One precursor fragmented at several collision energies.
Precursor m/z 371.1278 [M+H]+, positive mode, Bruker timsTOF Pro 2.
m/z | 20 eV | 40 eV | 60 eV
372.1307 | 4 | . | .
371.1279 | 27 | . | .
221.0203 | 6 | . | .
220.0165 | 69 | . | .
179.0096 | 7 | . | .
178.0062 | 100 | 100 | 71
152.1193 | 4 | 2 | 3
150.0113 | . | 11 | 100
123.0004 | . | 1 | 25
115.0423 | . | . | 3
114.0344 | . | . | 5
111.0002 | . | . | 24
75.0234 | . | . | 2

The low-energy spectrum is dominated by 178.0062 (C9H5ClNO+), the high-energy spectrum by 150.0113 (C8H5ClN+).
fragments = 220.0165 C11H7ClNO2+; 178.0062 C9H5ClNO+; 150.0113 C8H5ClN+; 111.0002 C6H4Cl+
formula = C19H19ClN4O2
smiles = Cc1onc(-c2ccccc2Cl)c1C(=O)Nc1cc(C2CCCC2)[nH]n1
